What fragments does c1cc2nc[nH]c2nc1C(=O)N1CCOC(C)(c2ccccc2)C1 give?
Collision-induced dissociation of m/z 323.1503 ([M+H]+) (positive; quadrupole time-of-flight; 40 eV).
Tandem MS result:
[118.0406,100] C6H4N3+
[146.0360,24] C7H4N3O+
[189.0776,12] C9H9N4O+
[145.0514,10] C7H5N4+
[128.0625,10] C10H8+
[117.0701,10] C9H9+
[115.0546,8] C9H7+
[160.1122,8] C11H14N+
[174.0545,8] C10H8NO2+
[145.0887,7] C10H11N+
[218.0805,7] C10H10N4O2+
[91.0543,7] C7H7+
[158.0972,6] C11H12N+
[143.0858,6] C11H11+
[144.0817,6] C10H10N+
[261.1146,5] C16H13N4+
[132.0810,5] C9H10N+
[130.0657,5] C9H8N+
[131.0729,4] C9H9N+
[136.0512,4]
